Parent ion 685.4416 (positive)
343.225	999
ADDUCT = [2M+H]+
FORMULA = C18H26N6O
FRAGMENTS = 343.225 C18H27N6O+
INSTRUMENT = Bruker timsTOF Pro 2
COLLISION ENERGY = stepped 20/40/60 eV
CCS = 290.1
